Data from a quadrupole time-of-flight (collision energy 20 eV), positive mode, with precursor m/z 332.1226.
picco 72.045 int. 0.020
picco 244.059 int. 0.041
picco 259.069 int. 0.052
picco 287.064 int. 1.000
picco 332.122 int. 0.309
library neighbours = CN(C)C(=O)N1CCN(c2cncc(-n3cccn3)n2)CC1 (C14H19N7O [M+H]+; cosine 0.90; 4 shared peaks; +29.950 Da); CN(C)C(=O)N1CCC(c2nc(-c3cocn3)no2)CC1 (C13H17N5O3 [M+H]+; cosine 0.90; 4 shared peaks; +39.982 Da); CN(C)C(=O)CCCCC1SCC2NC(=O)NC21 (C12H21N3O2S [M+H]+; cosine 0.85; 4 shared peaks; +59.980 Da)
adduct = [M+H]+
candidate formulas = C13H21ClF3NO3 (-2.7 ppm), C14H16F3N3O3 (+2.9 ppm), C12H13N9O3 (+3.6 ppm), C12H27ClNO3PS (+4.7 ppm), C10H23Cl2N5O3 (-7.5 ppm); 57 CHNOPSFCl formulas within 10 ppm
formula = C14H16F3N3O3
fragments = 287.064 C12H10F3N2O3+; 259.069 C11H10F3N2O2+; 244.059 C11H9F3NO2+
smiles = CN(C)C(=O)NC1CCN(c2cccc(OC(F)(F)F)c2)C1=O
name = 3,3-dimethyl-1-{2-oxo-1-[3-(trifluoromethoxy)phenyl]pyrrolidin-3-yl}urea
